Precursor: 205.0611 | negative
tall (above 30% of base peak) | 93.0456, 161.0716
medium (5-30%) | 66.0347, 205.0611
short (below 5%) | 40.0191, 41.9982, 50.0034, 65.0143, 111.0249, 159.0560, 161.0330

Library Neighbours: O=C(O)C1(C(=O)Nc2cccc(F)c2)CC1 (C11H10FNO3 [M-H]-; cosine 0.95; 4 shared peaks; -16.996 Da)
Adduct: [M-H]-
Neutral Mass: 206.0691
Formula: C10H10N2O3
Precursor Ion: C10H9N2O3-
Fragments: 161.0716 C9H9N2O-; 93.0456 C5H5N2-; 66.0347 C4H4N-
Neutral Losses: CO2 (carbon dioxide) to 161.0716
Groups: carboxylic acid; amide; pyridine
Smiles: O=C(O)C1CC1C(=O)Nc1ccncc1
Instrument: Orbitrap ID-X, MSn scans merged into one pseudo-MS2
Collision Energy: merged NCE 20/30/40/60
